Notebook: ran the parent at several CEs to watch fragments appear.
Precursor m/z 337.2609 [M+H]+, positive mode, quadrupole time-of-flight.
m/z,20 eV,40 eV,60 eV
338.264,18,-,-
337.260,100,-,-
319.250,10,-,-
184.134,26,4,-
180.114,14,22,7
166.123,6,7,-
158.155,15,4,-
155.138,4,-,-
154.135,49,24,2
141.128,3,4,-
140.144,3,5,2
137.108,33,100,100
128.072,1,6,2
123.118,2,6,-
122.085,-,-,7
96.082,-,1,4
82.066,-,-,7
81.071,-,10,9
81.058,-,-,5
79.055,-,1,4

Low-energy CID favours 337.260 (C18H33N4O2+), whereas high-energy CID favours 137.108 (C8H13N2+).
{"fragments": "319.250 C18H31N4O+; 184.134 C10H18NO2+; 180.114 C9H14N3O+; 158.155 C9H20NO+; 154.135 C8H16N3+; 137.108 C8H13N2+; 81.071 C6H9+", "formula": "C18H32N4O2", "smiles": "Cc1nn(C)c(C)c1CCNC(=O)N1CCCC1(CO)CC(C)C"}
